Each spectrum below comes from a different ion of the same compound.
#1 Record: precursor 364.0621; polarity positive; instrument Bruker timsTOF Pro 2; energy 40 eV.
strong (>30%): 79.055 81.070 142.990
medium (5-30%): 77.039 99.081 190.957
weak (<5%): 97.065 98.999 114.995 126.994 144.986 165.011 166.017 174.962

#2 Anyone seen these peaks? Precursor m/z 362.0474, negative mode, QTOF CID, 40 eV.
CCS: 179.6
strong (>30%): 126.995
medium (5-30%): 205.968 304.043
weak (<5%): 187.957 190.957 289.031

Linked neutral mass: 363.0548 from 364.0621 as [M+H]+, 363.0547 from 362.0474 as [M-H]-
Which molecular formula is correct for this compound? C14H18ClNO6S. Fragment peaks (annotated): from the [M+H]+ precursor, 190.957 C6H4ClO3S+, 99.081 C6H11O+, 81.070 C6H9+, 79.055 C6H7+, 77.039 C6H5+. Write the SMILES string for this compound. O=C(O)CNS(=O)(=O)c1cc(Cl)ccc1OCC1CCCCO1.
